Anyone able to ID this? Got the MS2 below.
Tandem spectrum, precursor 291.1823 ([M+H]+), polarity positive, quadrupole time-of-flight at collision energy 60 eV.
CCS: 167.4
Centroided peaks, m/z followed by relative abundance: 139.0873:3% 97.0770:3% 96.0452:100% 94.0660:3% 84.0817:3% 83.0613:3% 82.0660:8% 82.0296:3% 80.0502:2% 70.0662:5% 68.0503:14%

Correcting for [M+H]+, the parent compound comes out at 291.1823 - 1.0073 = 290.1750 Da.
Considering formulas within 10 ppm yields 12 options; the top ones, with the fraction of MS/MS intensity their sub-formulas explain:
C12H23FN4O3 -1.4 ppm, 100%
C15H22N4O2 +2.6 ppm, 100%
C13H27N2O3P -3.1 ppm, 100%
C8H19FN10O +7.9 ppm, 100%
Peak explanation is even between C15H22N4O2 and C12H23FN4O3. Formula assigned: C15H22N4O2 (+2.6 ppm, RDBE 7).
Consistent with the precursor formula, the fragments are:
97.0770 C5H9N2+, loss of C10H14N2O2
96.0452 C5H6NO+, loss of C10H17N3O
94.0660 C6H8N+, loss of C9H15N3O2
84.0817 C5H10N+, loss of C10H13N3O2
82.0660 C5H8N+, loss of C10H15N3O2
82.0296 C4H4NO+, loss of C11H19N3O
70.0662 C4H8N+, loss of C11H15N3O2
68.0503 C4H6N+, loss of C11H17N3O2
The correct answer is 1,4-bis[(3-methyl-1,2-oxazol-5-yl)methyl]-1,4-diazepane, C15H22N4O2, SMILES Cc1cc(CN2CCCN(Cc3cc(C)no3)CC2)on1.
